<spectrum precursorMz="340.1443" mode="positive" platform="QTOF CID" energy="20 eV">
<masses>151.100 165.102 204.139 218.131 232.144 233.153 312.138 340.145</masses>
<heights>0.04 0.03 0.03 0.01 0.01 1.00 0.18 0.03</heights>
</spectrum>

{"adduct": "[M+H]+", "neutral_mass": "339.1365", "formula": "C14H21N5O3S", "precursor_ion": "C14H22N5O3S+", "smiles": "CC(C)(c1nnn(Cc2ncc(C)c(OC)c2C)n1)S(C)(=O)=O"}
